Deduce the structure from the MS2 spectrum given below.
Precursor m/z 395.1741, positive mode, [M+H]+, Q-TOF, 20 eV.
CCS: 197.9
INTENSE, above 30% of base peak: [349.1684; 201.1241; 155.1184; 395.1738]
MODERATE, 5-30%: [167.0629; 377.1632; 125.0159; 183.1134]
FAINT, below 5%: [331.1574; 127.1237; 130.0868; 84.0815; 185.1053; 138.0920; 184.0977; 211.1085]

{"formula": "C20H27ClN2O4", "smiles": "C(C(=O)NC1CCN(C(C(=O)O)C(C)C)C1=O)(c1cccc(Cl)c1)C(C)C", "name": "2-{3-[2-(3-chlorophenyl)-3-methylbutanamido]-2-oxopyrrolidin-1-yl}-3-methylbutanoic acid"}
